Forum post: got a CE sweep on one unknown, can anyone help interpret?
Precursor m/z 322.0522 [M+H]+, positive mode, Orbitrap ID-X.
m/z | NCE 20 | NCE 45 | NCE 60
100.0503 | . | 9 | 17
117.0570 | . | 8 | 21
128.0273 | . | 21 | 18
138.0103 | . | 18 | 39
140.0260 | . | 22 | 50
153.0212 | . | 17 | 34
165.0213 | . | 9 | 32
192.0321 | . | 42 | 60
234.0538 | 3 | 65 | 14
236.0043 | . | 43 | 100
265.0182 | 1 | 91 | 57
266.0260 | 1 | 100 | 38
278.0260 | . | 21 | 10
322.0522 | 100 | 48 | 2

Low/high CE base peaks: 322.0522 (C13H13ClN5OS+) / 236.0043 (C10H7ClN3S+).
What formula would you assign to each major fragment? 278.0260 C11H9ClN5S+; 266.0260 C10H9ClN5S+; 236.0043 C10H7ClN3S+; 234.0538 C10H9ClN5+; 165.0213 C8H6ClN2+; 153.0212 C7H6ClN2+; 140.0260 C7H7ClN+; 138.0103 C7H5ClN+
Chemical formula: C13H12ClN5OS
Structure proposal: CC(=O)CSc1nnc2n1N=CN(c1cccc(Cl)c1)C2
Which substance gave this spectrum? 1-{[7-(3-chlorophenyl)-7,8-dihydro[1,2,4]triazolo[3,4-f][1,2,4]triazin-3-yl]sulfanyl}acetone
